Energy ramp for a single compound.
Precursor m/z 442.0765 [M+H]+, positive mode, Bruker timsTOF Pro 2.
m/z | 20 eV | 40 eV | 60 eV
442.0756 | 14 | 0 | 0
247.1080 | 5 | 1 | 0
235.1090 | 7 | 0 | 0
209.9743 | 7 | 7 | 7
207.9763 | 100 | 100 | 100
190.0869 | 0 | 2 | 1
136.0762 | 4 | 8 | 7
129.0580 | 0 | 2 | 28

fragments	207.9763 C9H7BrN+, 129.0580 C9H7N+
formula	C21H20BrN3O3
smiles	COc1ccc(N2CC(C(=O)NCc3cc4cc(Br)ccc4[nH]3)CC2=O)cc1
name	N-[(5-bromo-1H-indol-2-yl)methyl]-1-(4-methoxyphenyl)-5-oxopyrrolidine-3-carboxamide
